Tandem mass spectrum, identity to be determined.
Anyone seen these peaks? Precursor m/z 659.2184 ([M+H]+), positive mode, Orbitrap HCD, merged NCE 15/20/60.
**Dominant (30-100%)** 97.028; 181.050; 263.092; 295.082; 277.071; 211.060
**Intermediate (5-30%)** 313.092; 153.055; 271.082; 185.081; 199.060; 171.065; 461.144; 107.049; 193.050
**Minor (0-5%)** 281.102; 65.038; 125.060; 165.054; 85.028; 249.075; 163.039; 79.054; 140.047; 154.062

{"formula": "C29H38O17", "groups": "ester, phenol, alcohol, methoxy, glycoside, benzene ring", "smiles": "COc1cc(C(=O)OCC2(O)COC(OCC3OC(Oc4c(OC)cc(CO)cc4OC)C(O)C(O)C3O)C2O)cc(OC)c1O"}
